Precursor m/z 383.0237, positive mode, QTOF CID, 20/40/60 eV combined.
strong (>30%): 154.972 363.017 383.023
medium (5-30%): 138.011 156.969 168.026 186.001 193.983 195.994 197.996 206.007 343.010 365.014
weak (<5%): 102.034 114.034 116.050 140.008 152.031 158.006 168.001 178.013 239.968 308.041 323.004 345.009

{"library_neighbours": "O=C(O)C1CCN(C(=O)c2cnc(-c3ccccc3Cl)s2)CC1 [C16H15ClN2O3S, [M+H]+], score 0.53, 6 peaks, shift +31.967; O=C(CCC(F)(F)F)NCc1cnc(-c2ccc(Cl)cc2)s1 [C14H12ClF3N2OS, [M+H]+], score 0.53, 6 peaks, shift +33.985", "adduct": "[M+H]+", "formula": "C17H10ClF3N2OS", "fragments": "363.017 C17H10ClF2N2OS+, 343.010 C17H9ClFN2OS+, 186.001 C10H4NOS+", "smiles": "O=C(Nc1ccccc1C(F)(F)F)c1cnc(-c2ccccc2Cl)s1"}
